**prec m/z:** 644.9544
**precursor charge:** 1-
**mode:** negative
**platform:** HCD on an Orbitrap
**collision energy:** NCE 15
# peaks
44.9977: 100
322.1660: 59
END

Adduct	[M+HCOO]-
Formula	C25H19Br2ClN4O2
Precursor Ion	C26H20Br2ClN4O4-
Groups	amide, benzene ring, pyridine, piperazine, pyrazole, aryl chloride, aryl bromide
Smiles	O=C(c1cnn2cc(Br)ccc12)N1CCN(C(=O)c2ccc(Br)cc2)C(c2ccc(Cl)cc2)C1
Name	eIF4A3-IN-2
